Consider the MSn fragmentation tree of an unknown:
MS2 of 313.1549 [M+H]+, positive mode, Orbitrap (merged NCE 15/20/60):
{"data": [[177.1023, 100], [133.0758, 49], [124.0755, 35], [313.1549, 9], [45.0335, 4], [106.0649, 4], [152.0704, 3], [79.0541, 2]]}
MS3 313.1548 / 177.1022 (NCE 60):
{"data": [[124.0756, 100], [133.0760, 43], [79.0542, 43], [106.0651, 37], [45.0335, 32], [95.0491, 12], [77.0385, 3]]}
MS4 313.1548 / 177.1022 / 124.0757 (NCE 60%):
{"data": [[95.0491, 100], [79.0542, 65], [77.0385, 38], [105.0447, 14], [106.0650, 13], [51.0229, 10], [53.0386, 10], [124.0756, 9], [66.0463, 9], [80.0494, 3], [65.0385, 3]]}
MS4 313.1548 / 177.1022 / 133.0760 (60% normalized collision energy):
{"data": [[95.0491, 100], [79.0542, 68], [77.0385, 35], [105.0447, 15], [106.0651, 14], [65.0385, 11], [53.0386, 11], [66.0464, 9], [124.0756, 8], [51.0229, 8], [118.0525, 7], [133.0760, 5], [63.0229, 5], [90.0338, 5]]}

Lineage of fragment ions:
C18H21N2O3+, minus C8H8O2 gives C10H13N2O+, minus C3H3N gives C7H10NO+
C18H21N2O3+, minus C8H8O2 gives C10H13N2O+, minus C2H4O gives C8H9N2+
1. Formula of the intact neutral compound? C18H20N2O3
2. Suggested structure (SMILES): COc1ccc2c(c1)OCCN(C(=O)c1ncc(C)cc1C)C2
